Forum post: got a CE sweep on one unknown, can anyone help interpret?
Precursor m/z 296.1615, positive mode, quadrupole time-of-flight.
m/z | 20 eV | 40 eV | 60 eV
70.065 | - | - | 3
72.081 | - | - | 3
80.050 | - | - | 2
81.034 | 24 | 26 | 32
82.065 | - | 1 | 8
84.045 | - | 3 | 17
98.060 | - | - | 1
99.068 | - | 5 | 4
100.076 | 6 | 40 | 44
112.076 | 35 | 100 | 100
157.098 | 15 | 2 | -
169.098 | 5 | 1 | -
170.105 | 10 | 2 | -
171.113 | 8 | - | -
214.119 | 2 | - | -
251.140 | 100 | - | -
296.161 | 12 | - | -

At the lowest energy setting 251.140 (C13H19N2O3+) is the base peak; at the highest, 112.076 (C6H10NO+) is.
adduct: [M+H]+
fragments: 251.140 C13H19N2O3+, 157.098 C7H13N2O2+, 112.076 C6H10NO+, 100.076 C5H10NO+, 84.045 C4H6NO+, 81.034 C5H5O+
formula: C14H21N3O4
smiles: CC1OCCN(CC(=O)N(C)Cc2ccco2)C1C(N)=O
name: (2R,3S)-4-({[(furan-2-yl)methyl](methyl)carbamoyl}methyl)-2-methylmorpholine-3-carboxamide
